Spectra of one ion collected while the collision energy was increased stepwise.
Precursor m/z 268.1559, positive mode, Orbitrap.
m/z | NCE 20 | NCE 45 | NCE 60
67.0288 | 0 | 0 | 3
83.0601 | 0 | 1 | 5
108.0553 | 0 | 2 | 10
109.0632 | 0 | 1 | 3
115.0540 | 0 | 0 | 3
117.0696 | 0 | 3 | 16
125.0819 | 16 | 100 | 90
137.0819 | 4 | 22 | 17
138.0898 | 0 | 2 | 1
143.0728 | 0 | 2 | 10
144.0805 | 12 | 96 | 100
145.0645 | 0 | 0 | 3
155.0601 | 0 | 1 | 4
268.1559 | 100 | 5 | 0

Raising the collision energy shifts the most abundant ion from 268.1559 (C15H18N5+) to 144.0805 (C10H10N+).
What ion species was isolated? [M+H]+
Which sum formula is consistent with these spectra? C15H17N5
Any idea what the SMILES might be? c1(N)cc(C)nc(NCCc2c[nH]c3ccccc23)n1
